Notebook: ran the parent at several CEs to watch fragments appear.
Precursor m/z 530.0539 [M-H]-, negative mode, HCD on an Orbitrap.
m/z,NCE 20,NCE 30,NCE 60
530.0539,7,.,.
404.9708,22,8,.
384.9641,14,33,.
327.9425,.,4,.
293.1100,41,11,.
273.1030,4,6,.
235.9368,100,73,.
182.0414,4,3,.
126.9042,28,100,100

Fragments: 235.9368 C6H4FIN-
Formula: C21H21F3IN3O2
Smiles: O=C(c1ccc(F)c(F)c1Nc1ccc(I)cc1F)N1CC(O)(C2CCCCN2)C1
Name: Cobimetinib
